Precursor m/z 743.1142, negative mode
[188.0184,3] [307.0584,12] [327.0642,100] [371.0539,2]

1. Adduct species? [2M-H]-
2. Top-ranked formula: C15H17FN2O4S2
3. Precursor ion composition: C30H33F2N4O8S4-
4. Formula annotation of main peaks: 327.0642 C14H16FN2O2S2-
5. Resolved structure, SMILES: Cc1cc(C(=O)O)c(F)c(S(=O)(=O)NCCc2sc(C)nc2C)c1
6. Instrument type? Bruker timsTOF Pro 2
7. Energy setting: 40 eV
8. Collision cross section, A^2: 258.0
